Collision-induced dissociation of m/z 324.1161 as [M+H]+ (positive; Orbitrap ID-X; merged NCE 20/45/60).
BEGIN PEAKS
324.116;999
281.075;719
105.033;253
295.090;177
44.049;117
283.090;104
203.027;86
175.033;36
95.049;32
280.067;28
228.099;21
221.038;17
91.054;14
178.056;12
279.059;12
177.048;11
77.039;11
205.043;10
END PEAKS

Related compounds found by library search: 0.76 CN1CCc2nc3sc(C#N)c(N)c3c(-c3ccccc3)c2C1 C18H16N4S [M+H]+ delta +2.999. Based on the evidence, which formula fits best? C18H17N3OS. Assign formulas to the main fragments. 295.090 C17H15N2OS+; 283.090 C16H15N2OS+; 281.075 C16H13N2OS+; 203.027 C10H7N2OS+; 175.033 C9H7N2S+; 105.033 C7H5O+; 44.049 C2H6N+. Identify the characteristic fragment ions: 105.033 = benzoyl. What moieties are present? ketone, tertiary amine, nitrile, thioether, benzene ring, pyridine. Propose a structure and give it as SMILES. CN1CCc2nc(SCC(=O)c3ccccc3)c(C#N)cc2C1. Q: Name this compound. 6-methyl-2-[(2-oxo-2-phenylethyl)sulfanyl]-5,6,7,8-tetrahydro[1,6]naphthyridine-3-carbonitrile.
